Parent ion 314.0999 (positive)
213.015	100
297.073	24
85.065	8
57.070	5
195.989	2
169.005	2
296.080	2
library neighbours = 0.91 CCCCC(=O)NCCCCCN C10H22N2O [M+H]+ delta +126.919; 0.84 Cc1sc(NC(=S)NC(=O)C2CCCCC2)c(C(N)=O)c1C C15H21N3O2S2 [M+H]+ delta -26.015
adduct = [M+H]+
formula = C13H19N3O2S2
precursor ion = C13H20N3O2S2+
smiles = Cc1sc(NC(=S)NC(=O)CC(C)C)c(C(N)=O)c1C
instrument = Orbitrap ID-X
collision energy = NCE 20
